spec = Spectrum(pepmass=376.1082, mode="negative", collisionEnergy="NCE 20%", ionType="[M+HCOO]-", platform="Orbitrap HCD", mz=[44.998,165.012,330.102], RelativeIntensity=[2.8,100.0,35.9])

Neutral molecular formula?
C15H17N5O2S
Q: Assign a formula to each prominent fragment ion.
330.102 C15H16N5O2S-
Translate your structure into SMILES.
CCn1nccc1C(=O)NCCn1c(C)nc2sccc2c1=O
